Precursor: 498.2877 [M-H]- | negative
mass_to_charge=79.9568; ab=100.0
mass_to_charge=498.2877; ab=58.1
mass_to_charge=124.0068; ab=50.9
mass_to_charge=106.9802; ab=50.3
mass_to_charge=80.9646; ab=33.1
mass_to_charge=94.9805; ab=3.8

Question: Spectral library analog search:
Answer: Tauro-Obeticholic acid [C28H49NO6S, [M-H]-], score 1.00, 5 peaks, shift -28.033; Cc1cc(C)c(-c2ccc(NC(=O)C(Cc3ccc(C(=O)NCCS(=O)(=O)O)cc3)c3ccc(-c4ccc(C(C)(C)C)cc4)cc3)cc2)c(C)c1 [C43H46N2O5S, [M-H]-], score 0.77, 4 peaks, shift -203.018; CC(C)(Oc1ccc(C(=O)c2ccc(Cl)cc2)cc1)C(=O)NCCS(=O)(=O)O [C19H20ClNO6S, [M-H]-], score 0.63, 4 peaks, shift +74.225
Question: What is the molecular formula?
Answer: C26H45NO6S
Question: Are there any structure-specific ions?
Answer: 124.0068 = taurine, 79.9568 = SO3 radical anion
Question: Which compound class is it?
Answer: Bile acids, alcohols and derivatives
Question: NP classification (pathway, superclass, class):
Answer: Terpenoids; Steroids; Cholane steroids
Question: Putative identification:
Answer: Taurodeoxycholic acid
Question: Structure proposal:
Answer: CC(CCC(=O)NCCS(=O)(=O)O)C1CCC2C3CCC4CC(O)CCC4(C)C3CC(O)C12C
Question: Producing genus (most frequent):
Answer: Homo
Question: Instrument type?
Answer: Orbitrap ID-X
Question: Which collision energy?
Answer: NCE 75
